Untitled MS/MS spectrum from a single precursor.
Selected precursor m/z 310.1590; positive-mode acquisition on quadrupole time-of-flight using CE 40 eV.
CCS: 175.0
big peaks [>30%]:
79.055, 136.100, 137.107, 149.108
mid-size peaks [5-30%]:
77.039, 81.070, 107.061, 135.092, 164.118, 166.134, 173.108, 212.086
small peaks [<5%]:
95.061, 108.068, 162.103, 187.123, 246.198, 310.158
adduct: [M+H]+
precursor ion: C15H24N3O2S+
formula: C15H23N3O2S
smiles: O=S(=O)(CC1CC12CC2)NCCc1cn2c(n1)CCCC2
